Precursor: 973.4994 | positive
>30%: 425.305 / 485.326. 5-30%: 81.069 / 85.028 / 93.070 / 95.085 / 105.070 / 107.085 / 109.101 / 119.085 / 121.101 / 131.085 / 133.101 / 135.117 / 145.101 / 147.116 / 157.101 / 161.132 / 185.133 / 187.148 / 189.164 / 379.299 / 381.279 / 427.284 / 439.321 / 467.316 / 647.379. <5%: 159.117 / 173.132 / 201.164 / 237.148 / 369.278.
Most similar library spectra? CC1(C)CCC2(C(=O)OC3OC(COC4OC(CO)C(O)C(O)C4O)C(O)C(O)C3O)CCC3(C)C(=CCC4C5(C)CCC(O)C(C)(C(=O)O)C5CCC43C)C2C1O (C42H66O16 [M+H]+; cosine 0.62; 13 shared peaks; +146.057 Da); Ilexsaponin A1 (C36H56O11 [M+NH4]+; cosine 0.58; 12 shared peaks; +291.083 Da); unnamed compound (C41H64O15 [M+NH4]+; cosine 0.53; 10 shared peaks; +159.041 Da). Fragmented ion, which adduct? [M+H]+. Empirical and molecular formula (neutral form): C48H76O20. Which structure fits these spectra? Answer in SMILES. C=C(C)C1CCC2(C(=O)OC3OC(COC4OC(CO)C(OC5OC(C)C(O)C(O)C5O)C(O)C4O)C(O)C(O)C3O)CCC3(C)C(CC(O)C4C5(C)C(CC(=O)O)OC(C)(C)C5CCC43C)C12. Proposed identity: Isochiisanoside. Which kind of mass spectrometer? Orbitrap ID-X. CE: merged NCE 15/20/60.
